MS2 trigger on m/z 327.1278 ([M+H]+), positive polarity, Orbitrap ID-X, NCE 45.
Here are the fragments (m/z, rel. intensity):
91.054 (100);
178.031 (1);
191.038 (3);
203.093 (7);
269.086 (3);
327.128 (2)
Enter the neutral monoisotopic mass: 326.1201. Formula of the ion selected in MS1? C17H19N4OS+. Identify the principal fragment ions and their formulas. 269.086 C14H13N4S+, 203.093 C10H11N4O+, 91.054 C7H7+. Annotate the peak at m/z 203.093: C10H11N4O+. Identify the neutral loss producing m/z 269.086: C3H6O. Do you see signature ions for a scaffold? 91.054 = benzyl/tropylium. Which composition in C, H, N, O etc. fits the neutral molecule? C17H18N4OS. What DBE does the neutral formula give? 11. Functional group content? alcohol, thioether, benzene ring, pyridine. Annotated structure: C(CO)Cn1c(SCc2ccccc2)nnc1-c1cccnc1.
